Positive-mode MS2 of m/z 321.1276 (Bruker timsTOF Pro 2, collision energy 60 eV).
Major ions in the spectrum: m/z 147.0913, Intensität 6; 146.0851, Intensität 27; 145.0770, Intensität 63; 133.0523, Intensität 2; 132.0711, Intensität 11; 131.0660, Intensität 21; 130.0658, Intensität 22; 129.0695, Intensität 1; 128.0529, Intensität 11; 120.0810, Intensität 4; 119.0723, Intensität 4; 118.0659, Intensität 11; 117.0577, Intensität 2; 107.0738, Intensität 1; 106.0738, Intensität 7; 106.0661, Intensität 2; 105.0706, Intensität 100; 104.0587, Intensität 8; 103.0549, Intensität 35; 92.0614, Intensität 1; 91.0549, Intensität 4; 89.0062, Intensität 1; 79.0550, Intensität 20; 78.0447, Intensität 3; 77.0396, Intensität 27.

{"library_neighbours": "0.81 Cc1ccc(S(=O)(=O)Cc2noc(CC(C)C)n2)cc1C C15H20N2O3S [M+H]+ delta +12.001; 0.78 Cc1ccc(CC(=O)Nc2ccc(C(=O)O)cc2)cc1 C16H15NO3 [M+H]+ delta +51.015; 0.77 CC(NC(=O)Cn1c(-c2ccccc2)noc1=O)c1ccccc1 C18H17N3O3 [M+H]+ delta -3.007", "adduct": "[M+H]+", "formula": "C16H20N2O3S", "fragments": "145.0770 C9H9N2+, 105.0706 C8H9+, 103.0549 C8H7+", "smiles": "Cc1ccccc1Cc1noc(C(C)(C)S(=O)(=O)C2CC2)n1"}
